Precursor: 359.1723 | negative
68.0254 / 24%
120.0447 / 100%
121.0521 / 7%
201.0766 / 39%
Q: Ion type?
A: [M+HCOO]-
Q: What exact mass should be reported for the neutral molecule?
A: 314.1743
Q: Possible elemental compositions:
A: C17H22N4O2 (-0.6 ppm), C11H24F2N4O4 (-7.8 ppm), C9H27ClN8S (-8.6 ppm); 28 CHNOPSFCl formulas within 10 ppm
Q: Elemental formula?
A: C17H22N4O2
Q: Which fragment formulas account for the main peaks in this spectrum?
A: 201.0766 C10H9N4O-; 121.0521 C5H5N4-; 120.0447 C7H6NO-; 68.0254 C2H2N3-
Q: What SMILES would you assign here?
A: O=C(NCc1cn(C2CCCCCC2O)nn1)c1ccccc1
Q: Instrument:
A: Bruker timsTOF Pro 2
Q: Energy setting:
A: 40 eV
Q: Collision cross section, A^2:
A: 188.7
